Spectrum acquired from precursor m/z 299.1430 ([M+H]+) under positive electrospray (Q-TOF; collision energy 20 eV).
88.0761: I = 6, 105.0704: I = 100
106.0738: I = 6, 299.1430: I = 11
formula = C14H22N2O3S
fragments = 105.0704 C8H9+; 88.0761 C4H10NO+
groups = secondary amine; sulfonamide; benzene ring; morpholine
smiles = c1(CNCCS(=O)(=O)N2CCOCC2)ccc(C)cc1
